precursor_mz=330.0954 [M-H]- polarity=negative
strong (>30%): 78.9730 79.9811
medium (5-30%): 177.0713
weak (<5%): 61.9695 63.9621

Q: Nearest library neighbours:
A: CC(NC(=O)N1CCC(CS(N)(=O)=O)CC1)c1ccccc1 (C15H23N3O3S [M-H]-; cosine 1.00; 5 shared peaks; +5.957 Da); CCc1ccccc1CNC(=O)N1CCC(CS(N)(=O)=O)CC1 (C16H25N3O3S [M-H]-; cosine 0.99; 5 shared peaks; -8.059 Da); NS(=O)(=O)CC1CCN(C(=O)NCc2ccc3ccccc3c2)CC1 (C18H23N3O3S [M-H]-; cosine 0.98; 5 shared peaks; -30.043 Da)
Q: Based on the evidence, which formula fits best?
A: C13H21N3O3S2
Q: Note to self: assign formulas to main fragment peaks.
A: 177.0713 C6H13N2O2S-; 79.9811 H2NO2S-; 78.9730 HNO2S-; 63.9621 O2S-
Q: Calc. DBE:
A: 5
Q: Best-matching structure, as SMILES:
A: NS(=O)(=O)CC1CCN(C(=O)NCCc2cccs2)CC1
Q: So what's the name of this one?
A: 4-(sulfamoylmethyl)-N-[2-(thiophen-2-yl)ethyl]piperidine-1-carboxamide
Q: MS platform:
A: Bruker timsTOF Pro 2
Q: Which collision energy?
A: 60 eV
Q: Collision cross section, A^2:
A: 177.0
